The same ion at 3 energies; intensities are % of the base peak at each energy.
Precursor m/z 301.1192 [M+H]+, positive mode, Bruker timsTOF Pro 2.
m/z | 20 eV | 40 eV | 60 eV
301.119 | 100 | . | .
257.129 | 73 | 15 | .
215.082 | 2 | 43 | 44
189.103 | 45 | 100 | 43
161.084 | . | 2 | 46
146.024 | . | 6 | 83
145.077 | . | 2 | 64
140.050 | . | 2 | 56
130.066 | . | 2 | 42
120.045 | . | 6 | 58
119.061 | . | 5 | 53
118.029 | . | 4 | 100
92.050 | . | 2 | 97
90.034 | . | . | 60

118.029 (C7H4NO+) becomes the base peak at high energy, while 301.119 (C16H17N2O4+) holds that role at low energy.
1. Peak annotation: 257.129 C15H17N2O2+; 215.082 C12H11N2O2+; 189.103 C11H13N2O+; 161.084 C10H11NO+; 146.024 C8H4NO2+; 145.077 C9H9N2+; 140.050 C10H6N+; 130.066 C9H8N+
2. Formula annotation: C16H16N2O4
3. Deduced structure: Cc1nc(-c2cccc(NC(=O)C3(C(=O)O)CC3)c2)oc1C
